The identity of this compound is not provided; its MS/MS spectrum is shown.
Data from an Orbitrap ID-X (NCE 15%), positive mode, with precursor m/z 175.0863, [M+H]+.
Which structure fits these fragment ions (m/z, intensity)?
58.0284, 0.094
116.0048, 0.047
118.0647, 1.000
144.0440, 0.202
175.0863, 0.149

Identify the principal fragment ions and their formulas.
144.0440 C9H6NO+, 118.0647 C8H8N+, 58.0284 C2H4NO+
Ion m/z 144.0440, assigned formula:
C9H6NO+
Which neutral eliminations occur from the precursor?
CH5N (methylamine) to 144.0440
Which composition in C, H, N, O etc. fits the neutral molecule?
C10H10N2O
What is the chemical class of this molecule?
Organoheterocyclic compounds > Indoles and derivatives
Substructure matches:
amide, benzene ring, indole
Which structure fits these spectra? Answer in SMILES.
CNC(=O)c1cc2ccccc2[nH]1
What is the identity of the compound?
N-methyl-1H-indole-2-carboxamide
